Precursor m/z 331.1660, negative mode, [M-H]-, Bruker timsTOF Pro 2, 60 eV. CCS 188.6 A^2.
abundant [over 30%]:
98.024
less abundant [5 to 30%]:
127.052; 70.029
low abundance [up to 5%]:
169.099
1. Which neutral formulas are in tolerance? C18H24N2O4 (-1.0 ppm), C14H28F3O3P (+1.4 ppm), C11H21FN8O3 (+3.6 ppm), C15H25FN2O5 (-4.4 ppm); 36 CHNOPSFCl formulas within 10 ppm
2. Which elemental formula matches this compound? C18H24N2O4
3. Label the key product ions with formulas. 127.052 C5H7N2O2-, 98.024 C4H4NO2-, 70.029 C3H4NO-
4. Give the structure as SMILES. CC(C)N1CC(C(=O)NCC(Cc2ccccc2)C(=O)O)CC1=O
5. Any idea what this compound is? 2-benzyl-3-{[5-oxo-1-(propan-2-yl)pyrrolidin-3-yl]formamido}propanoic acid
